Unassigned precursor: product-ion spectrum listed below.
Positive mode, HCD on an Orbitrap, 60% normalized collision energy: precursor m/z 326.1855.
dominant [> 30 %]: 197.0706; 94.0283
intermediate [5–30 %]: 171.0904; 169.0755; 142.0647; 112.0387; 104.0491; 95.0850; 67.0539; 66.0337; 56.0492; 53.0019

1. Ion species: [M+H]+
2. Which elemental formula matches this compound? C19H23N3O2
3. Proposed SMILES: Cc1nc(-c2ccccc2)ncc1C(=O)NC1CCC(CO)CC1
